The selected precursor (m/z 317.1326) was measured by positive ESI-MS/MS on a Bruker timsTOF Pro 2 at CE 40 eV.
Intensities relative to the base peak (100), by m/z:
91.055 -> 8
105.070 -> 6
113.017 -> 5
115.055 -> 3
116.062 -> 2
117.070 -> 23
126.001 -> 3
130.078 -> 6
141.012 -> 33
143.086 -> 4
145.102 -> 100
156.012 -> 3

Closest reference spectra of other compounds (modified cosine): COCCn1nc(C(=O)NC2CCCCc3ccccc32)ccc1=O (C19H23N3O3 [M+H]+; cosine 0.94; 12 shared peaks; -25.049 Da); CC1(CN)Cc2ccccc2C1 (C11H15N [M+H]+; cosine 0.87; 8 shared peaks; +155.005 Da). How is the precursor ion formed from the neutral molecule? [M+H]+. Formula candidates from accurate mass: C25H16 (+0.4 ppm), C17H17F5 (+0.9 ppm), C17H20N2O2S (+2.5 ppm), C11H22F2N2O4S (-4.8 ppm), C13H24Cl2F2N2 (-9.9 ppm); 53 CHNOPSFCl formulas within 10 ppm. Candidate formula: C17H20N2O2S. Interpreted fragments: 145.102 C11H13+, 141.012 C5H5N2OS+, 130.078 C10H10+, 117.070 C9H9+, 91.055 C7H7+. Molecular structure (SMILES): COCc1ncsc1C(=O)NC1CC(C)(C)c2ccccc21.
